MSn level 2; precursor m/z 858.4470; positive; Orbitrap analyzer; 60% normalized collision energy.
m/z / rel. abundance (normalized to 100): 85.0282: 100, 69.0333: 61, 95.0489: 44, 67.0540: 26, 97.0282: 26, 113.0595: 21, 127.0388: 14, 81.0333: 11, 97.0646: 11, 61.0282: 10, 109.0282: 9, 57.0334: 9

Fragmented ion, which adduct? [M+NH4]+
Elemental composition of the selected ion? C42H68NO17+
Peak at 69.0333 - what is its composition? C4H5O+
Seeing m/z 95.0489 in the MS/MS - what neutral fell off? C36H61NO16
Which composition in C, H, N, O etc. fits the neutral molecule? C42H64O17
Annotated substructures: lactone; alcohol; methoxy; glycoside; steroid-type tetracycle
Resolved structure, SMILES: O(C1OC(COC2OC(CO)C(O)C(O)C2O)C(O)C(O)C1O)C1C(C)OC(OC2CCC3(C)C(=CCC4C3CCC3(C)C(C5=CC(=O)OC5)CCC43O)C2)CC1OC
